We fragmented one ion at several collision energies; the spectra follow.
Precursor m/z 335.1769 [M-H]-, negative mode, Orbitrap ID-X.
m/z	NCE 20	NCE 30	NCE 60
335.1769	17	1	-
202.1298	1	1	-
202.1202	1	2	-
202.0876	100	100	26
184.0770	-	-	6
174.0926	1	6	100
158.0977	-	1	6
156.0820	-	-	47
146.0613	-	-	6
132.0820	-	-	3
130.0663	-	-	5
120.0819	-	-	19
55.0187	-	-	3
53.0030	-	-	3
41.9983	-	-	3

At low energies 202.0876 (C12H12NO2-) dominates the spectrum; 174.0926 (C11H12NO-) does so at high energies.
formula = C21H24N2O2
smiles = c1cc(C)cc(C)c1NC(=O)C1CC(=O)N(c2ccc(C)cc2C)C1
